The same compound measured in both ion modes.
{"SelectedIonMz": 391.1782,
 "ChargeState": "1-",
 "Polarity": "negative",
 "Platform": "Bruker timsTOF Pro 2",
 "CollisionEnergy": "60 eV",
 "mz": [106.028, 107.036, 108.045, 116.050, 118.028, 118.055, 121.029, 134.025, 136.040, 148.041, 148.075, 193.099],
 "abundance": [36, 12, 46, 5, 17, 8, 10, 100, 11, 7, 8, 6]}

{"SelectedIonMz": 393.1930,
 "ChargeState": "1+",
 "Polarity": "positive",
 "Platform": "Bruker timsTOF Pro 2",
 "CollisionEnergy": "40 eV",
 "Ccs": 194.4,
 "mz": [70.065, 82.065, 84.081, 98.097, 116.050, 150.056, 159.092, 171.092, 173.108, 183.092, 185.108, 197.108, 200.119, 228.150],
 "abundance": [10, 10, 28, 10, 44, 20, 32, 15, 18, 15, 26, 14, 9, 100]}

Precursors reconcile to 392.1855 from 391.1782 as [M-H]-; 392.1857 from 393.1930 as [M+H]+.
1. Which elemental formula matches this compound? C22H24N4O3
2. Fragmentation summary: from the [M+H]+ precursor, 228.150 C14H18N3+, 185.108 C12H13N2+, 159.092 C10H11N2+, 116.050 C8H6N+, 84.081 C5H10N+
3. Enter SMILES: N#Cc1ccc(CN2CCCN(CC(=O)Nc3ccc4c(c3)OCO4)CC2)cc1
